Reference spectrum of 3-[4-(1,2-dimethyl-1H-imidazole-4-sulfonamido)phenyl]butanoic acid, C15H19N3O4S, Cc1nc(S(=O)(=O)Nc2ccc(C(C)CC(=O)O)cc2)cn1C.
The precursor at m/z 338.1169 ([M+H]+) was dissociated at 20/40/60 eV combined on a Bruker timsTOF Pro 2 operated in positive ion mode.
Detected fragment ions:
mz,intensity
97.0764,6
103.0548,5
118.0655,2
119.0729,2
120.0811,100
122.0603,3
159.0226,6
164.0711,3
177.0335,7
179.0945,17
278.0963,19
338.1175,58
